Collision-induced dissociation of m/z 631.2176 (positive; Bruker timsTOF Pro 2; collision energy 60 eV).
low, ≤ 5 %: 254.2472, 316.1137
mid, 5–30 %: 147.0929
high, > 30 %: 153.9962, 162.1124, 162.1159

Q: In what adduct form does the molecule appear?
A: [2M+H]+
Q: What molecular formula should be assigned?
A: C16H17N3O2S
Q: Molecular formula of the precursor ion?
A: C32H35N6O4S2+
Q: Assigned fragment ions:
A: 162.1159 C10H14N2+; 153.9962 C6H4NO2S+; 147.0929 C9H11N2+
Q: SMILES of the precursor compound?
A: CCN1CCN(C(=O)c2cc(C(N)=O)cs2)c2ccccc21
